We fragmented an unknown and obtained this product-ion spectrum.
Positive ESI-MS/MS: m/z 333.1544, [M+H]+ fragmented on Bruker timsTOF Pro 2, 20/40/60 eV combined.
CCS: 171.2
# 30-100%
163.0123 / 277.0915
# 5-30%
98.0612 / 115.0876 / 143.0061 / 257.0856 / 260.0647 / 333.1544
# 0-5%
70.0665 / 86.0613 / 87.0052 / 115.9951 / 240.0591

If [M+H]+ is correct, the neutral compound is 333.1544 - 1.0073 = 332.1471 Da.
48 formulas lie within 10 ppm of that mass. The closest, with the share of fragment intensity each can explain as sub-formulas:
C16H23ClF2N2O +1.3 ppm, 100%
C15H23F2N2O2P +1.8 ppm, 100%
C14H19F3N4O2 +3.4 ppm, 100%
Tied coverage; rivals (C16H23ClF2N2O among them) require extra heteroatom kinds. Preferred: C14H19F3N4O2, +3.4 ppm, RDBE 6.
Main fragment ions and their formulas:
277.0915 C10H12F3N4O2+, loss of butene (C4H8)
260.0647 C10H9F3N3O2+, loss of C4H11N
163.0123 C5H2F3N2O+, loss of C9H18N2O
115.0876 C5H11N2O+, loss of C9H9F3N2O
98.0612 C5H8NO+, loss of C9H12F3N3O
Fragment-to-structure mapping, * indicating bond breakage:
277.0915 *n1ncc(C(=O)N2CCC(C(N)=O)C2)c1C(F)(F)F
260.0647 *C(=O)C1CCN(C(=O)c2cnn(*)c2C(F)(F)F)C1
163.0123 *C(=O)c1cnn(*)c1C(F)(F)F
115.0876 *N1CCC(C(N)=O)C1
Compound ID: 1-[1-tert-butyl-5-(trifluoromethyl)-1H-pyrazole-4-carbonyl]pyrrolidine-3-carboxamide; molecular formula C14H19F3N4O2; SMILES CC(C)(C)n1ncc(C(=O)N2CCC(C(N)=O)C2)c1C(F)(F)F
